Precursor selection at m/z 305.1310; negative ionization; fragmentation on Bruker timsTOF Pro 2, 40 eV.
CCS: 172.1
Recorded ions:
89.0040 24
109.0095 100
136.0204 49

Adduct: [M-H]-
Formula: C16H19FN2O3
Precursor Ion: C16H18FN2O3-
Groups: phenol, benzene ring, aryl fluoride
Smiles: CC1(C)CC(n2ncc3c(O)ccc(F)c3c2=O)C(C)(C)O1
